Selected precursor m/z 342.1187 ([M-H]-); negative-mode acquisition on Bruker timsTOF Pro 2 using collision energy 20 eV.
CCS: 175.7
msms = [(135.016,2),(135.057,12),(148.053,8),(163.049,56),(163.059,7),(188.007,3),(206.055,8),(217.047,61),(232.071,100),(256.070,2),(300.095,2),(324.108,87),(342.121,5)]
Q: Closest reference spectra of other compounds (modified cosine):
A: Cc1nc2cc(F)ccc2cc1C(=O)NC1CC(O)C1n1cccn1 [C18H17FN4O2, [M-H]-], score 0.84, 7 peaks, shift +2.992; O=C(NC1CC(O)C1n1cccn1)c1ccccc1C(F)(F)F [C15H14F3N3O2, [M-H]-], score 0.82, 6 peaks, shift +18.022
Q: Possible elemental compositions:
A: C14H16F3N5O2 (+1.1 ppm), C11H17N7O6 (+5.7 ppm), C12H18FN7O2S (+9.6 ppm); 60 CHNOPSFCl formulas within 10 ppm
Q: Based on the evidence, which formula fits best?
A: C14H16F3N5O2
Q: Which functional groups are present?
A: amide, alcohol, pyrazole, trifluoromethyl
Q: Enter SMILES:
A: C1(NC(=O)c2cn(CC)nc2C(F)(F)F)CC(O)C1n1cccn1
